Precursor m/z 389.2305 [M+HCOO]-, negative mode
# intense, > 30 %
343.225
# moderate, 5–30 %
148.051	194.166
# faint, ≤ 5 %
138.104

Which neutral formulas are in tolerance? C18H28N6O (-0.5 ppm), C18H36N2S2 (+0.9 ppm), C20H31F3O (-1.2 ppm), C23H30F2 (+2.1 ppm); 9 CHNOPSFCl formulas within 5 ppm
Formula: C18H28N6O
Observed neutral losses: CH2O2 (formic acid from the adduct) to 343.225
What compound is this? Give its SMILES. Cc1nccc(CNC(=O)Nc2cc(C(C)(C)C)nn2C(C)(C)C)n1
Which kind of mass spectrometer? Orbitrap ID-X
Which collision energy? NCE 20
